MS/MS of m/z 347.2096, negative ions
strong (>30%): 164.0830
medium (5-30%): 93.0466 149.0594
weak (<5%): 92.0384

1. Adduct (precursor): [M-H]-
2. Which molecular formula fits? C18H28N4O3
3. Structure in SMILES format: CC(C)C1OCCCC1CNC(=O)Nc1ccnc(C(=O)N(C)C)c1
4. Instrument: Bruker timsTOF Pro 2
5. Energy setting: 40 eV
6. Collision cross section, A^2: 198.1
